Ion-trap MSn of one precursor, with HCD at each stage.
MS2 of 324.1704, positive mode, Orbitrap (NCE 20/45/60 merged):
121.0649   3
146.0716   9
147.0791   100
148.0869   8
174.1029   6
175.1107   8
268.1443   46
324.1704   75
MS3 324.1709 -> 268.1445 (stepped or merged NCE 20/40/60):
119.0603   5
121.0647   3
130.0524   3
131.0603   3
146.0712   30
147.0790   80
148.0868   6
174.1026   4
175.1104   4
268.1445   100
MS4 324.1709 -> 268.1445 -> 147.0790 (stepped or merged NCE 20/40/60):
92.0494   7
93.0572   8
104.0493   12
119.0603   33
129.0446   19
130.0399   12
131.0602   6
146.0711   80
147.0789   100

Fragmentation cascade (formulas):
C19H22N3O2+ -(C3H4O)-> C16H18N3O+ -(C8H9O)-> C8H9N3+
- Identify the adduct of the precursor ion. [M+H]+
- Formula: C19H21N3O2
- Putative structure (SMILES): CCC(=O)N=c1n(C)c2ccccc2n1CCOc1ccccc1
